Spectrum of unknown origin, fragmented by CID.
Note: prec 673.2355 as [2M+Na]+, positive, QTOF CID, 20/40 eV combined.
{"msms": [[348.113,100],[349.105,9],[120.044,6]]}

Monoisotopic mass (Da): 325.1227
State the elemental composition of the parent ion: C36H32F2N6NaO4+
Formula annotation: C18H16FN3O2
From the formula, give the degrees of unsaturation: 12
Substructures: benzene ring; pyridine; aryl fluoride
Write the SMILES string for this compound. Fc1ccc2nc(C3CC3)cc(-c3nc(C4CCOC4)no3)c2c1
What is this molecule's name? 2-cyclopropyl-6-fluoro-4-[3-(oxolan-3-yl)-1,2,4-oxadiazol-5-yl]quinoline
